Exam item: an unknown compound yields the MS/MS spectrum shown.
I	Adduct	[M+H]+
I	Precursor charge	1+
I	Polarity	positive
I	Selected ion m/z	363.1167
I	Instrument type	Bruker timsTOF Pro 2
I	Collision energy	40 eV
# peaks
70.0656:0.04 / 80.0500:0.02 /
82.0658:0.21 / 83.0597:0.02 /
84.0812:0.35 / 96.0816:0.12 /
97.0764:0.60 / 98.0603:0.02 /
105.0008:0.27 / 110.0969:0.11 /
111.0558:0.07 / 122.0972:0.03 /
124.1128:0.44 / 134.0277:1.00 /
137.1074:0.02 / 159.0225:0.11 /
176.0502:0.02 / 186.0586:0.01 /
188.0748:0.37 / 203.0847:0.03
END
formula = C13H22N4O4S2
groups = sulfonamide, piperidine, pyrazole
name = N-[(3R)-1-(cyclopropanesulfonyl)piperidin-3-yl]-1,4-dimethyl-1H-pyrazole-5-sulfonamide
smiles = Cc1cnn(C)c1S(=O)(=O)NC1CCCN(S(=O)(=O)C2CC2)C1
